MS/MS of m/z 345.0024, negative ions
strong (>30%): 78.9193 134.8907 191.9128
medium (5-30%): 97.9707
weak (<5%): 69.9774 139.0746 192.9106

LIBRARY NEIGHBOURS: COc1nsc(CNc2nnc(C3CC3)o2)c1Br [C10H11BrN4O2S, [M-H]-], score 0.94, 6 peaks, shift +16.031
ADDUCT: [M-H]-
NEUTRAL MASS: 346.0099
FORMULA: C11H15BrN4O2S
SMILES: CCCCc1nnc(NCc2snc(OC)c2Br)o1
NAME: N-[(4-bromo-3-methoxy-1,2-thiazol-5-yl)methyl]-5-butyl-1,3,4-oxadiazol-2-amine
INSTRUMENT: Bruker timsTOF Pro 2
COLLISION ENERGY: 40 eV
CCS: 177.5
